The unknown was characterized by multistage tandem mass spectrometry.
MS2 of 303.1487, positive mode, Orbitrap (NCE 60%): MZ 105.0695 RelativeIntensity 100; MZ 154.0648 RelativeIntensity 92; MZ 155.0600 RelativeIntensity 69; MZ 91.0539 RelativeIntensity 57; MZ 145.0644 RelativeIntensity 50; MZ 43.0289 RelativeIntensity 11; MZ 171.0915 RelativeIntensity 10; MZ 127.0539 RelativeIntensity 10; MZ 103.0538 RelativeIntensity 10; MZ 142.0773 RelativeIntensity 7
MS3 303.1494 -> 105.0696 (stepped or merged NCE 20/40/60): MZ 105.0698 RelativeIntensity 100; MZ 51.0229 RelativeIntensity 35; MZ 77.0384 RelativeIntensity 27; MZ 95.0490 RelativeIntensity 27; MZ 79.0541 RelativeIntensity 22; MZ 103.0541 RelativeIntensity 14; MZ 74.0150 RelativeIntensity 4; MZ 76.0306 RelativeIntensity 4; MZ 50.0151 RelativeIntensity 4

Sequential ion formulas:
C20H19N2O+ -(C12H10N2O)-> C8H9+
Adduct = [M+H]+
Formula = C20H18N2O
Smiles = O=C(CCc1ccccc1)NN=Cc1cccc2ccccc12
